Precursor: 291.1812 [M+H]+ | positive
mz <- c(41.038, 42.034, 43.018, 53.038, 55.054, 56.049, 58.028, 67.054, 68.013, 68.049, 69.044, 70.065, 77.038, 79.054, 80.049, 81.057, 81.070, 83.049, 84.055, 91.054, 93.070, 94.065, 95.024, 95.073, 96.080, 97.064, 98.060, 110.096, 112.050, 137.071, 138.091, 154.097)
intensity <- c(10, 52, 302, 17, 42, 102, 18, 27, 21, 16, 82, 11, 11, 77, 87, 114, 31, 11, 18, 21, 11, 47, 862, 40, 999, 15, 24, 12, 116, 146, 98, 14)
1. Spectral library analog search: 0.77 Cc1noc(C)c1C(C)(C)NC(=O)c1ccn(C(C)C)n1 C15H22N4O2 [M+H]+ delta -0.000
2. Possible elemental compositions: C15H30OS2 (+0.4 ppm), C15H22N4O2 (-1.2 ppm), C10H23ClN8 (+1.7 ppm), C8H22N10S (-3.6 ppm); 7 CHNOPSFCl formulas within 5 ppm
3. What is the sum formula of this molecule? C15H22N4O2
4. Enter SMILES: Cc1noc(C)c1C(C)(C)NC(=O)c1cnn(C(C)C)c1
5. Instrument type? Orbitrap ID-X
6. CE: NCE 60%
